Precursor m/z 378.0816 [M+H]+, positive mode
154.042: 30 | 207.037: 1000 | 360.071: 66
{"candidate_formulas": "C18H14ClF2N3O2 (+0.2 ppm), C12H15F4NO8 (+2.5 ppm), C11H24NO7PS2 (+3.0 ppm), C12H14F6N3O2P (+4.1 ppm); 74 CHNOPSFCl formulas within 5 ppm", "formula": "C18H14ClF2N3O2", "precursor_ion": "C18H15ClF2N3O2+", "fragments": "360.071 C18H13ClF2N3O+, 207.037 C10H5F2N2O+, 154.042 C8H9ClN+", "neutral_losses": "H2O (water) to 360.071", "groups": "amide; alcohol; benzene ring; pyrazole; aryl fluoride; aryl chloride", "smiles": "[nH]1ncc(C(=O)NCC(O)c2cccc(Cl)c2)c1-c1c(F)cccc1F", "instrument": "Orbitrap ID-X", "collision_energy": "20% (normalized)"}
